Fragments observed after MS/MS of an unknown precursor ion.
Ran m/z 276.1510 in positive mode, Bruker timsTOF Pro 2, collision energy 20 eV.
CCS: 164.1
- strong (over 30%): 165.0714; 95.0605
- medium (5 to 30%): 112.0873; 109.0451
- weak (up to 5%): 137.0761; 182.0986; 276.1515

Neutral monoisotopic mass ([M+H]+): 276.1510 - 1.0073 = 275.1437 Da
Mass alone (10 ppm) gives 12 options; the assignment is C15H18FN3O, error +1.2 ppm, RDBE 8.
Can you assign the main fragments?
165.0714 C10H10FO+, loss of C5H9N3
137.0761 C9H10F+, loss of C6H9N3O
112.0873 C5H10N3+, loss of C10H9FO
109.0451 C7H6F+, loss of C8H13N3O; fluorobenzyl
95.0605 C5H7N2+, loss of C10H12FNO
Substructure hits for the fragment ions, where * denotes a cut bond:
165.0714 *C1CCCOc2ccc(F)cc21
112.0873 *NCc1c[nH]nc1C
95.0605 *Cc1c[nH]nc1C
Solution: 7-fluoro-N-[(3-methyl-1H-pyrazol-4-yl)methyl]-2,3,4,5-tetrahydro-1-benzoxepin-5-amine (C15H18FN3O), SMILES Cc1n[nH]cc1CNC1CCCOc2ccc(F)cc21.
